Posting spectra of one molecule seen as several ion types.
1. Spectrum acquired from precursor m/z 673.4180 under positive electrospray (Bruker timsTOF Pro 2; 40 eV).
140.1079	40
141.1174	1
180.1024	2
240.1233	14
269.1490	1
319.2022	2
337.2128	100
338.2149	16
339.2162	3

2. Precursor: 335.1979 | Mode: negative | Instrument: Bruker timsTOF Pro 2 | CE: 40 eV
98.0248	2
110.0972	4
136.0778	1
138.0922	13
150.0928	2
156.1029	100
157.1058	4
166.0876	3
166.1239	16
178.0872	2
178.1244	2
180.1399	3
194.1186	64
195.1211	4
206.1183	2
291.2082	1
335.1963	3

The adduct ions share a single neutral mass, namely 336.2054 from 673.4180 as [2M+H]+; 336.2052 from 335.1979 as [M-H]-.
FORMULA: C18H28N2O4
FRAGMENTS: from the [2M+H]+ precursor, 337.2128 C18H29N2O4+; 240.1233 C12H18NO4+; 140.1079 C8H14NO+
SMILES: O=C(O)CCC1CCCCN1C(=O)C1CC(=O)N(C2CCCC2)C1
NAME: 3-[1-(1-cyclopentyl-5-oxopyrrolidine-3-carbonyl)piperidin-2-yl]propanoic acid
